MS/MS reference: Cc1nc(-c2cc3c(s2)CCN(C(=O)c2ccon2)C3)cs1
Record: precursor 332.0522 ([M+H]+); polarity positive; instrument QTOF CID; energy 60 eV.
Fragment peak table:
[91.0553, 11]
[96.0088, 13] [C4H2NO2+]
[123.0268, 28] [C7H7S+]
[134.0191, 100]
[146.0190, 10]
[165.9906, 13]
[166.9991, 37]
[186.0383, 12]
[187.0461, 32]
[194.0098, 18] [C9H8NS2+]
[207.0177, 10]
[208.0258, 56] [C10H10NS2+]
CCS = 182.0
